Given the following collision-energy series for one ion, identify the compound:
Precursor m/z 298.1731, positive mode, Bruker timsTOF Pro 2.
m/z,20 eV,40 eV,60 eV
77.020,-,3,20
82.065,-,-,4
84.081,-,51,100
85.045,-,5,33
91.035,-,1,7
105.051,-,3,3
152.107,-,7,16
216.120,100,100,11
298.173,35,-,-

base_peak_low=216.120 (C11H16F2NO+); base_peak_high=84.081 (C5H10N+)
ADDUCT: [M+H]+
FORMULA: C15H21F2N3O
SMILES: Cc1nccn1CC1CCCN1C(=O)CC1CC(F)(F)C1
NAME: 2-(3,3-difluorocyclobutyl)-1-{2-[(2-methyl-1H-imidazol-1-yl)methyl]pyrrolidin-1-yl}ethan-1-one
